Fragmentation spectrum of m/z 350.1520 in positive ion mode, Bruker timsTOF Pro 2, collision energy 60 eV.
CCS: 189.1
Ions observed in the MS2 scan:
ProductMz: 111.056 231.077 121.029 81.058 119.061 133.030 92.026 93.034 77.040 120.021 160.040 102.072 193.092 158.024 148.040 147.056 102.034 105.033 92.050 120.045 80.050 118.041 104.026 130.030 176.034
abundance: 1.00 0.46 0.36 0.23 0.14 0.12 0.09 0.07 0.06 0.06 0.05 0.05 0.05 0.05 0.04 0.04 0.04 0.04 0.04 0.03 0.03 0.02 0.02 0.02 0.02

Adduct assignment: [M+H]+. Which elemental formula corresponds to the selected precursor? C17H21FN3O4+. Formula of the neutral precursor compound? C17H20FN3O4. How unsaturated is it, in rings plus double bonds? 9. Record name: [(2S,4S)-1-{4-[(5-ethyl-1,2,4-oxadiazol-3-yl)methoxy]benzoyl}-4-fluoropyrrolidin-2-yl]methanol. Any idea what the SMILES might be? CCc1nc(COc2ccc(C(=O)N3CC(F)CC3CO)cc2)no1.
